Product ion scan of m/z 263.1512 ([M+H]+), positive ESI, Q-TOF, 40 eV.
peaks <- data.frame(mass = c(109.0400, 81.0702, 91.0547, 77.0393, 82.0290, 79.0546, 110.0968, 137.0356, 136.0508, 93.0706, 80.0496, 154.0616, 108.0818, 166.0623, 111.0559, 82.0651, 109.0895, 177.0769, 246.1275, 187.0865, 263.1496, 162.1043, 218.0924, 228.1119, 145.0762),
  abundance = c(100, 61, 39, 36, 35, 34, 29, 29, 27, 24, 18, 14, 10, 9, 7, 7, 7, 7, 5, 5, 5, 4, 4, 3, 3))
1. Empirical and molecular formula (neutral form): C13H18N4O2
2. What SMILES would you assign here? COc1cc(C(=O)N2CC(N)C3(CCC3)C2)ncn1
